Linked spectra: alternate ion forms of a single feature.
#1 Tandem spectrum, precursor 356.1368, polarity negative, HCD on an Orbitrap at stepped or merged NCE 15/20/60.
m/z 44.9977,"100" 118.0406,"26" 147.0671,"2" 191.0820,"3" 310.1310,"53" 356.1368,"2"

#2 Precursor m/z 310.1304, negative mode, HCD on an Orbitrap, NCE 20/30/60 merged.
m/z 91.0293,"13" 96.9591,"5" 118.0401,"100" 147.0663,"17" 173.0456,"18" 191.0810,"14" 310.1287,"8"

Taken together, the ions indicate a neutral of 311.1386 from 356.1368 as [M+HCOO]-, 311.1377 from 310.1304 as [M-H]-.
Proposed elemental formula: C16H17N5O2
Identify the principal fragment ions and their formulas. from the [M+HCOO]- precursor, 310.1310 C16H16N5O2-, 118.0406 C6H4N3-
What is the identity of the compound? 1-(4-methoxybenzyl)-3-([1,2,4]triazolo[4,3-a]pyridin-3-ylmethyl)urea
SMILES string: COc1ccc(CNC(=O)NCc2nnc3ccccn23)cc1
